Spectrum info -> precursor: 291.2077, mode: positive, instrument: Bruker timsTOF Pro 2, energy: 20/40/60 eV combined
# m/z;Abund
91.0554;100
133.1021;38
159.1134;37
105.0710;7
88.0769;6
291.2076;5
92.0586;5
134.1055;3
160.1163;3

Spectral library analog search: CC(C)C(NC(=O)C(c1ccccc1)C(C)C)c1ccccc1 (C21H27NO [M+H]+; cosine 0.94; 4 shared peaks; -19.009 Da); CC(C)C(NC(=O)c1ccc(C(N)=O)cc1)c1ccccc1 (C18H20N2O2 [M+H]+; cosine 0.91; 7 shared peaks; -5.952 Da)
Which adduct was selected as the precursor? [M+H]+
Possible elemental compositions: C10H26N8S (+1.1 ppm), C17H26N2O2 (+3.4 ppm), C10H23FN8O (+8.7 ppm), C12H24F2N6 (-9.1 ppm); 9 CHNOPSFCl formulas within 10 ppm
Elemental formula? C17H26N2O2
Ion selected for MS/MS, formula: C17H27N2O2+
Key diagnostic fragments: 91.0554 = benzyl/tropylium
Suggested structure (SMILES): CN(CC(=O)N1CCOCC1)C(c1ccccc1)C(C)C
